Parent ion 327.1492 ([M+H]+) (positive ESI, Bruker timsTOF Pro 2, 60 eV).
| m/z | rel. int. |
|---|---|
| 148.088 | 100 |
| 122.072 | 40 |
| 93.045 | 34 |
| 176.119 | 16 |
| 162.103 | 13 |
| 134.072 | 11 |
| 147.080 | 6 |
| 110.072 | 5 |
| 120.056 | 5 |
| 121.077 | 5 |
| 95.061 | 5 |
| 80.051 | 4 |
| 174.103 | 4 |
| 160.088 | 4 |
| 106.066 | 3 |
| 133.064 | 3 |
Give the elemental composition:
C14H22N4O3S
Canonical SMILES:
Cc1ccnc(N2CCCC(S(=O)(=O)N3CCOCC3)C2)n1
